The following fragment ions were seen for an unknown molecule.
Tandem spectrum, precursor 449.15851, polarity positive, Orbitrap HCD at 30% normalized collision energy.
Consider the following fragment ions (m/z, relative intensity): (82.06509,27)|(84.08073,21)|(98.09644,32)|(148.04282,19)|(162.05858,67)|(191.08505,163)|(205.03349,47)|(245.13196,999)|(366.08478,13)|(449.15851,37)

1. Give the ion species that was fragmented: [M+H]+
2. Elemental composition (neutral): C17H23F3N6O3S
3. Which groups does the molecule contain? sulfonamide, pyrrolidine, trifluoromethyl
4. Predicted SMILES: C1CC(COc2ccc3nnc(C(F)(F)F)n3n2)CN1S(=O)(=O)N1CCCCCC1
